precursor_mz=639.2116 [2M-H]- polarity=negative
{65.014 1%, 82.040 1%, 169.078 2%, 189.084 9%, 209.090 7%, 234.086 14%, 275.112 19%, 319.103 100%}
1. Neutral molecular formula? C12H15F3N4O3
2. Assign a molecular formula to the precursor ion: C24H29F6N8O6-
3. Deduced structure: O=C(O)c1cc(NC(=O)C2CCCN(CC(F)(F)F)C2)n[nH]1
4. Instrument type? Bruker timsTOF Pro 2
5. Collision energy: 20/40/60 eV combined
6. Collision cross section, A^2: 262.4
